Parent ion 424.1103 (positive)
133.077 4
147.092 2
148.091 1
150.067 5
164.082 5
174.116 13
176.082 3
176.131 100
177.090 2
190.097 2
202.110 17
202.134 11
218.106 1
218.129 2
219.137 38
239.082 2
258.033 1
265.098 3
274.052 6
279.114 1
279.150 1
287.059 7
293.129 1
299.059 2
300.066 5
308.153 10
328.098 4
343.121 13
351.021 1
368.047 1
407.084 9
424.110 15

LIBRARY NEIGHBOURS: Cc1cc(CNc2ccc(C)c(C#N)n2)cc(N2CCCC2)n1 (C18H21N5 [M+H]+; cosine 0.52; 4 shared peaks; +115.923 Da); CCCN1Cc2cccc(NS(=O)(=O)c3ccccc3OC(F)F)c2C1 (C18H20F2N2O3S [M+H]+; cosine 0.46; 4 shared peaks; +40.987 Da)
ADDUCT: [M+H]+
FORMULA: C19H22ClN3O4S
SMILES: COc1ccc(S(=O)(=O)Nc2ccc(N3CCCCC3)cc2C(N)=O)cc1Cl
INSTRUMENT: Bruker timsTOF Pro 2
COLLISION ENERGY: 40 eV
CCS: 206.0
